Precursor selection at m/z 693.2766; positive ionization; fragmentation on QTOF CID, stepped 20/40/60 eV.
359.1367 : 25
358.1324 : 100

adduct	[2M+Na]+
formula	C20H18FN3O
fragments	358.1324 C20H18FN3NaO+
